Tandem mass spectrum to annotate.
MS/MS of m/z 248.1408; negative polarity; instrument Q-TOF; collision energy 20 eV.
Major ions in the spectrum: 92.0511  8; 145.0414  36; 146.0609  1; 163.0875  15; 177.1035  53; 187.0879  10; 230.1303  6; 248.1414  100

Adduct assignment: [M-H]-. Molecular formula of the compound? C13H19N3O2. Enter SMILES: CCCNC(=O)c1ccccc1NC(=O)C(C)N.
